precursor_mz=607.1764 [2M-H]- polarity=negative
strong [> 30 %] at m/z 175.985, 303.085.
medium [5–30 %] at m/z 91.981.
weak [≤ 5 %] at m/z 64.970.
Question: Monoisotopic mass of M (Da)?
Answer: 304.0915
Question: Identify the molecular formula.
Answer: C12H20N2O3S2
Question: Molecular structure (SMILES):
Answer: CNS(=O)(=O)c1csc(C(=O)NC(C)C(C)(C)C)c1
Question: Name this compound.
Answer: N-(3,3-dimethylbutan-2-yl)-4-(methylsulfamoyl)thiophene-2-carboxamide
Question: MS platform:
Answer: Bruker timsTOF Pro 2
Question: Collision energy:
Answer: stepped 20/40/60 eV
Question: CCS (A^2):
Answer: 232.6
